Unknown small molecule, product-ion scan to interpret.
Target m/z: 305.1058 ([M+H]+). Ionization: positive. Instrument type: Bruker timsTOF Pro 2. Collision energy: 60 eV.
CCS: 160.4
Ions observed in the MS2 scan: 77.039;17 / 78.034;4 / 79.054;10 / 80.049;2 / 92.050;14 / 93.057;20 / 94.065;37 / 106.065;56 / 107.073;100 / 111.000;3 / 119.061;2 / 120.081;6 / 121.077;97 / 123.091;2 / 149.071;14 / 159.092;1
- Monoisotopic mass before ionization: 304.0979
- m/z 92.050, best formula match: C6H6N+
- Fragment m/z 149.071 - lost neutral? C8H9ClO
- Which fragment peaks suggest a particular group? 77.039 = phenyl
- Give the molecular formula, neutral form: C16H17ClN2O2
- Annotation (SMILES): Cc1ccc(CNC(=O)CCOc2ccc(Cl)cc2)cn1
